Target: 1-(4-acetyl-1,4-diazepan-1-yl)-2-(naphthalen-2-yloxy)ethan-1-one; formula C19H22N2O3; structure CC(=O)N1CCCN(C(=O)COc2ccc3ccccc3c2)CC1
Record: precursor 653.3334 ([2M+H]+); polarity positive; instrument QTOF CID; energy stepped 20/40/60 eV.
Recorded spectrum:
112.076;4 C6H10NO+,
141.102;4 C7H13N2O+,
143.119;4 C7H15N2O+,
155.118;4 C8H15N2O+,
157.066;3 C11H9O+,
183.113;7 C9H15N2O2+,
285.160;28 C17H21N2O2+,
327.171;100 C19H23N2O3+
